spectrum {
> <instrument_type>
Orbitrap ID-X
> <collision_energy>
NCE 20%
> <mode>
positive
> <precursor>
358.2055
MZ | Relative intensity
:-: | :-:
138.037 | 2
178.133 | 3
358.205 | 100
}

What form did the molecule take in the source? [M+H]+. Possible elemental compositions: C17H29FN3O2P (+0.2 ppm), C19H27N5S (-1.4 ppm), C13H32ClN5O2S (+4.8 ppm), C16H34ClFNO2P (-4.9 ppm); 20 CHNOPSFCl formulas within 5 ppm. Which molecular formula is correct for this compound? C19H27N5S. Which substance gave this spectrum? 4-tert-butyl-6-{4-[(2-cyclopropyl-1,3-thiazol-4-yl)methyl]piperazin-1-yl}pyrimidine. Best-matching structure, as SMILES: CC(C)(C)c1cc(N2CCN(Cc3csc(C4CC4)n3)CC2)ncn1.
